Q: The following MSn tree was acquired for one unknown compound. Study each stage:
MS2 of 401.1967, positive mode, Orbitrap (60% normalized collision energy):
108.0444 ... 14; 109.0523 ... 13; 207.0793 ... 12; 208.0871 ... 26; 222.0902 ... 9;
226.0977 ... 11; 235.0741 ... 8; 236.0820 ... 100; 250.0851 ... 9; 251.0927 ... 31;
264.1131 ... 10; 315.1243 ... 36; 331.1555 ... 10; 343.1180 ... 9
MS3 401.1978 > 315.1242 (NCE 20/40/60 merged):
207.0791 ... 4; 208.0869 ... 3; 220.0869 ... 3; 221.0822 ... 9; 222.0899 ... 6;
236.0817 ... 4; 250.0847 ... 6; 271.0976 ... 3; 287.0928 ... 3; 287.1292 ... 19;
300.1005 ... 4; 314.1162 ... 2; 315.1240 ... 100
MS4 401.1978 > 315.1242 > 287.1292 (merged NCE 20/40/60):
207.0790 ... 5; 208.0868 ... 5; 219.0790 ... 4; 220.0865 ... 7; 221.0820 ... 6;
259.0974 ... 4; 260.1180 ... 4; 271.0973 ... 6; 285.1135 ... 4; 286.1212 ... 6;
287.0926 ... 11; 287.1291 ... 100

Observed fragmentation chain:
C24H25N4O2+ -(C5H10O)-> C19H15N4O+ -(CO)-> C18H15N4+
Adduct: [M+H]+
Molecular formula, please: C24H24N4O2
Report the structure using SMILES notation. c1(Nc2ccc(OCC)cc2)nc2ccccc2nc1Nc1ccc(OCC)cc1
